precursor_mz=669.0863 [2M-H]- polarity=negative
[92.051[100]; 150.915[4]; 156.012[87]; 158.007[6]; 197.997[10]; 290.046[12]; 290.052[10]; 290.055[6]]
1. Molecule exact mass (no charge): 335.0464
2. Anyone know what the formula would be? C15H13NO6S
3. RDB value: 10
4. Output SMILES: O=C(O)c1cc(S(=O)(=O)Nc2ccccc2)cc2c1OCCO2
5. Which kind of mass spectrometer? Bruker timsTOF Pro 2
6. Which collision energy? 60 eV
7. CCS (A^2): 232.3
